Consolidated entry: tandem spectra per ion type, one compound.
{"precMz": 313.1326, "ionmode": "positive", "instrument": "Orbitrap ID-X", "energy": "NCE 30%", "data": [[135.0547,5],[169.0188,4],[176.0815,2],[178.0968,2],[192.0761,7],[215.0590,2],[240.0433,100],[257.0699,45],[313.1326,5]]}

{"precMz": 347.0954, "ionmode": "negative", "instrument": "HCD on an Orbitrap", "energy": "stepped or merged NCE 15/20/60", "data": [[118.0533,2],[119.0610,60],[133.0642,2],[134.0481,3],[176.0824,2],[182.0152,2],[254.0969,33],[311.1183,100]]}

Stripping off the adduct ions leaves 312.1253 from 313.1326 as [M+H]+; 312.1260 from 347.0954 as [M+Cl]-.
From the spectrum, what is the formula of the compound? C13H20N4O3S
Determine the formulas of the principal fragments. from the [M+H]+ precursor, 257.0699 C9H13N4O3S+; 240.0433 C9H10N3O3S+
What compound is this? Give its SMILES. CCC(C)NS(=O)(=O)c1c(C)[nH]c(C)c1-c1nnc(C)o1
What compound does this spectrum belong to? N-(BUTAN-2-YL)-2,5-DIMETHYL-4-(5-METHYL-1,3,4-OXADIAZOL-2-YL)-1H-PYRROLE-3-SULFONAMIDE
